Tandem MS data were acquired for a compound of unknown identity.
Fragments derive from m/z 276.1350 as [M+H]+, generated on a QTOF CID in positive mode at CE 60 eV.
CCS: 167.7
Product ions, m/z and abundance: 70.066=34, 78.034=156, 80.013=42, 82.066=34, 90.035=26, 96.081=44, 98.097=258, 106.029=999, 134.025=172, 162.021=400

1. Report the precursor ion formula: C14H18N3O3+
2. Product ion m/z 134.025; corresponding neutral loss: C7H14N2O
3. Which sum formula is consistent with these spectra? C14H17N3O3
4. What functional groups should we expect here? amide; tertiary amine; benzene ring; piperidine
5. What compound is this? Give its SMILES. C1CC(NC(=O)c2cccc3oc(=O)[nH]c23)CCN1C
